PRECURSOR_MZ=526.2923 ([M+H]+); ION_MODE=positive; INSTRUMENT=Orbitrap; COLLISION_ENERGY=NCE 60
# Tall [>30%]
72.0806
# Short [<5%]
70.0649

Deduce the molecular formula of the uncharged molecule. C30H35N7O2
What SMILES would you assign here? C=CC(=O)Nc1cc(Nc2nccc(-c3cn(C4CC4)c4ccccc34)n2)c(OC)cc1N(C)CCN(C)C
What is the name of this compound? Almonertinib
